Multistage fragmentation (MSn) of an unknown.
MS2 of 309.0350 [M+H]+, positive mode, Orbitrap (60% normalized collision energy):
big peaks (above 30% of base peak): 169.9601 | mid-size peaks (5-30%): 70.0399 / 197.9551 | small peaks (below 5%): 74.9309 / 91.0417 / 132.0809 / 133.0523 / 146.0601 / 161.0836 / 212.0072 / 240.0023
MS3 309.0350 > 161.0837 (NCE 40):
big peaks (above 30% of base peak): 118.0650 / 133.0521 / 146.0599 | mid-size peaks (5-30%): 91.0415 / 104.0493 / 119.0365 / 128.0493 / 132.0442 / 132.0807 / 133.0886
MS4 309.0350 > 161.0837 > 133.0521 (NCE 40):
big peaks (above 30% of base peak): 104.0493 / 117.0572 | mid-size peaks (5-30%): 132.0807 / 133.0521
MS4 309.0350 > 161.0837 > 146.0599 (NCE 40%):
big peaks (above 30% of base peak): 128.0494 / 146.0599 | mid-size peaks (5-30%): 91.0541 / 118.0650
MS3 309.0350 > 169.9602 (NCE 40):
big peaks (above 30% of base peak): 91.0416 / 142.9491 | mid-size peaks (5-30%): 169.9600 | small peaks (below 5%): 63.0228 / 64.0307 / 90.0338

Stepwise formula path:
C12H14BrN4O+ -(C2H3BrN3)-> C10H11NO+ -(C2H4)-> C8H7NO+
C12H14BrN4O+ -(C2H3BrN3)-> C10H11NO+ -(CH3)-> C9H8NO+
C12H14BrN4O+ -(C6H9N3O)-> C6H5BrN+
Formula	C12H13BrN4O
Smiles	CC(Cn1cncn1)C(=O)Nc1ccc(Br)cc1
